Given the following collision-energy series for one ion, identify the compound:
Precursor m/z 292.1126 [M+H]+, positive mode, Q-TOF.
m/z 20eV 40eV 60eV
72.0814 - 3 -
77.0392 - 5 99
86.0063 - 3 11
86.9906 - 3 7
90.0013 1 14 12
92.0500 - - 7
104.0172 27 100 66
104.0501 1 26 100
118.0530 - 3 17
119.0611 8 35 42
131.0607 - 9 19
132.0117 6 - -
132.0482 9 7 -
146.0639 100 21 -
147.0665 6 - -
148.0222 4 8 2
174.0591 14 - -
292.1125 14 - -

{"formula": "C14H17N3O2S", "smiles": "CC(C)NC(=O)CSCc1nc(-c2ccccc2)no1"}
